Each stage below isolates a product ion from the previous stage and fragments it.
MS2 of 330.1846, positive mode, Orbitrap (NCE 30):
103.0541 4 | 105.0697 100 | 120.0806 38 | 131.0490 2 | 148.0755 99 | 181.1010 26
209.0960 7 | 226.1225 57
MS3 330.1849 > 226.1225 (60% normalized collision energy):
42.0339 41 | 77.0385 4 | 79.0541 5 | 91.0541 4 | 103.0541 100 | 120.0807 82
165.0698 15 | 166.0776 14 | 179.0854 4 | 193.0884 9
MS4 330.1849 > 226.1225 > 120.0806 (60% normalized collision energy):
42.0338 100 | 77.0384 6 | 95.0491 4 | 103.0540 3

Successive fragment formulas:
C23H24NO+ -(C8H8)-> C15H16NO+ -(C7H6O)-> C8H10N+
Question: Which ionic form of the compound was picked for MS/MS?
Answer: [M+H]+
Question: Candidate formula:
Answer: C23H23NO
Question: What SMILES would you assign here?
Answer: CC(NC(=O)C(C)(c1ccccc1)c1ccccc1)c1ccccc1
